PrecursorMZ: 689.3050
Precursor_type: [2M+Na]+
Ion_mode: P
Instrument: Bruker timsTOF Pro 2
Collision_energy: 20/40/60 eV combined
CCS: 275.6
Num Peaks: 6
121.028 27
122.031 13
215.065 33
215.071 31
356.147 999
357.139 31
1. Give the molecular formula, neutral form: C18H23NO5
2. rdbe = 8
3. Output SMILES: O=C(O)CN(C(=O)c1ccc(OCC2CC2)cc1)C1CCOCC1
